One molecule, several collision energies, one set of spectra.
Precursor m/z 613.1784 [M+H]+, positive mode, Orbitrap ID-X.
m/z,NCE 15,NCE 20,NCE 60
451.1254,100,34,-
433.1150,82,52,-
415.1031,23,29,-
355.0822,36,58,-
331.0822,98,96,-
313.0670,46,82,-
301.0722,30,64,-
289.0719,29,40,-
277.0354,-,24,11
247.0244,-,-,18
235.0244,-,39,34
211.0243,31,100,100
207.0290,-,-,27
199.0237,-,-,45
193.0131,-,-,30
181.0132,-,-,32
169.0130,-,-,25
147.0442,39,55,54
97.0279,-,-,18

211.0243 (C9H7O6+) becomes the base peak at high energy, while 451.1254 (C21H23O11+) holds that role at low energy.
{"fragments": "451.1254 C21H23O11+, 433.1150 C21H21O10+, 415.1031 C21H19O9+, 355.0822 C19H15O7+, 331.0822 C17H15O7+, 301.0722 C16H13O6+, 289.0719 C15H13O6+, 277.0354 C13H9O7+", "formula": "C27H32O16", "class": "Carbohydrates and carbohydrate conjugates", "np_class": "Shikimates and Phenylpropanoids; Flavonoids; Chalcones", "smiles": "C1(=O)C(C2OC(CO)C(O)C(O)C2O)=C(O)C(=C(O)C=Cc2ccc(O)cc2)C(=O)C1(O)C1OC(CO)C(O)C(O)C1O", "name": "Hydroxysafflor Yellow A"}
